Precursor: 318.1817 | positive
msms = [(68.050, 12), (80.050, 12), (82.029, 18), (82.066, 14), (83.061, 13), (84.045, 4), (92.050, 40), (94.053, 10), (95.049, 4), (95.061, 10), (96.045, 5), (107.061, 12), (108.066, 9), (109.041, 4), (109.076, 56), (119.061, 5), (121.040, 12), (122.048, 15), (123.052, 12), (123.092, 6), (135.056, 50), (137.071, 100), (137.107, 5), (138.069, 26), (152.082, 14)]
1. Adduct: [M+H]+
2. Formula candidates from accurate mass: C17H23N3O3 (+1.5 ppm), C16H28ClNO3 (-4.2 ppm), C10H20FN9O2 (+6.4 ppm), C12H21F2N7O (-9.9 ppm); 23 CHNOPSFCl formulas within 10 ppm
3. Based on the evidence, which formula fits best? C17H23N3O3
4. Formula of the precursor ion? C17H24N3O3+
5. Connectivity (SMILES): CCc1c(C(=O)NCC(C)Oc2ccc(OC)cc2)cnn1C
6. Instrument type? Bruker timsTOF Pro 2
7. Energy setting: 60 eV
8. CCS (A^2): 174.1
